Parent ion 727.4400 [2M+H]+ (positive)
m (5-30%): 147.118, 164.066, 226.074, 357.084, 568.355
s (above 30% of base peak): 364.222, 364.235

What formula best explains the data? C20H25N7. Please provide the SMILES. Cn1nccc1C1=CC2CCC(C1)N2c1ccc2nnc(C(C)(C)C)n2n1. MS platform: Bruker timsTOF Pro 2. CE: 20 eV. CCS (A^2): 284.9.
